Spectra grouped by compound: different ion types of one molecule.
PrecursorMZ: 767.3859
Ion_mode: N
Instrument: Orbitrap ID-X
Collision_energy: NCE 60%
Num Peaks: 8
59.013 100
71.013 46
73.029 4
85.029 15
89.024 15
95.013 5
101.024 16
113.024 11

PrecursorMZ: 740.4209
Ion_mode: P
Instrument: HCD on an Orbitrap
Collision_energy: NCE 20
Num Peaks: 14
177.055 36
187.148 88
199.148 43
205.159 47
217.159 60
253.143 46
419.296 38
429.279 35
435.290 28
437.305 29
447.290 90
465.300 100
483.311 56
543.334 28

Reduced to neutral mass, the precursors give 722.3877 from 767.3859 as [M+HCOO]-, 722.3871 from 740.4209 as [M+NH4]+.
Give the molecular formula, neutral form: C38H58O13
Which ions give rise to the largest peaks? from the [M+NH4]+ precursor, 483.311 C30H43O5+; 465.300 C30H41O4+; 447.290 C30H39O3+; 217.159 C15H21O+; 187.148 C14H19+
What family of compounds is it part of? Lipids and lipid-like molecules > Prenol lipids > Triterpenoids
Propose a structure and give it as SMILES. OC1C(CO)OC(OCC23CCC4(C(=O)O2)C(O)CC2(C)C(=CCC5C6(C)CC(O)C(OC(C)=O)C(C)(C)C6CCC52C)C4C3(C)O)C(O)C1O
